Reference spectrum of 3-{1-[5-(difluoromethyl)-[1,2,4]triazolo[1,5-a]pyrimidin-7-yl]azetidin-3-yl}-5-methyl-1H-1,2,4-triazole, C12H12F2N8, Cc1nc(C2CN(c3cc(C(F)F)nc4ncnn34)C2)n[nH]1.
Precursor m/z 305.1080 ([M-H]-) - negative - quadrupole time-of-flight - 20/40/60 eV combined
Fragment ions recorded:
m/z              интенсивность    отнесение
117.022          7                C5HN4-
144.031          7                C6H2N5-
184.044          67               C6H4F2N5-
210.060          10               C8H6F2N5-
278.096          5                C11H10F2N7-
305.108          100              C12H11F2N8-
Collision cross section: 182.1
